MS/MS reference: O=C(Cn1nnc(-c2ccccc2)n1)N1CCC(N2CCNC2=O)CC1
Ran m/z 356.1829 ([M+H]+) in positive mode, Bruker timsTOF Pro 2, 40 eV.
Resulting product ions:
{"peakList": [[125.072, 100, "C6H9N2O+"], [82.066, 42, "C5H8N+"], [87.056, 40, "C3H7N2O+"], [153.103, 30, "C8H13N2O+"], [196.109, 22, "C9H14N3O2+"], [168.079, 20, "C7H10N3O2+"], [77.037, 14], [104.051, 13, "C7H6N+"]]}
